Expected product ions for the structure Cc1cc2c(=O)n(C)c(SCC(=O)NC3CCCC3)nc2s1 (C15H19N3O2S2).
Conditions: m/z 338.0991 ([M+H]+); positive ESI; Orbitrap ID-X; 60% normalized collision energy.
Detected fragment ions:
# Big peaks (above 30% of base peak)
152.0163 170.0270
# Mid-size peaks (5-30%)
180.0114 253.0099
# Small peaks (below 5%)
124.0214 179.0274
